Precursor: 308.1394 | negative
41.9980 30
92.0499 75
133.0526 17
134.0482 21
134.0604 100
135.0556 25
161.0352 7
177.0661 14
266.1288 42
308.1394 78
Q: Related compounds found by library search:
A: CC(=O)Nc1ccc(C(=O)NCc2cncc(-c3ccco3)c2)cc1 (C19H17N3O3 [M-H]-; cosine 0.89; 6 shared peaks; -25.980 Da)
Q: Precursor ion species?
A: [M-H]-
Q: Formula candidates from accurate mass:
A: C13H20ClN7 (-0.6 ppm), C11H16FN9O (+1.6 ppm), C8H17F2N9O2 (-2.1 ppm), C10H20F5N3O2 (-2.9 ppm), C18H19N3O2 (-3.4 ppm); 14 CHNOPSFCl formulas within 5 ppm
Q: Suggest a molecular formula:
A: C18H19N3O2
Q: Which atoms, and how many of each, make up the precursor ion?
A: C18H18N3O2-
Q: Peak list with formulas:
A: 266.1288 C16H16N3O-; 134.0604 C8H8NO-; 92.0499 C6H6N-
Q: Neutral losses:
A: C2H2O (ketene) to 266.1288
Q: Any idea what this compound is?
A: N-[(6-cyclopropylpyridin-3-yl)methyl]-4-acetamidobenzamide
Q: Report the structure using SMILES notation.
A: CC(=O)Nc1ccc(C(=O)NCc2ccc(C3CC3)nc2)cc1
Q: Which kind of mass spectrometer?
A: Orbitrap ID-X
Q: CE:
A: NCE 45%
